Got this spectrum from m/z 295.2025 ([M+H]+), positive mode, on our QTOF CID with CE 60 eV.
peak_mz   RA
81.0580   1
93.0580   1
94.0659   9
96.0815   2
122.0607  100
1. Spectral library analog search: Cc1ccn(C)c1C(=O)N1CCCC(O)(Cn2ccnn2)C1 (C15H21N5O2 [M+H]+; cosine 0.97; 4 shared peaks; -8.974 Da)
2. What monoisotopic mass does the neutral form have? 294.1943
3. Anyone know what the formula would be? C16H26N2O3
4. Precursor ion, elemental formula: C16H27N2O3+
5. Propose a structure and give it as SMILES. CCOC(=O)CC(C)(NC(=O)c1ccn(C)c1C)C(C)C
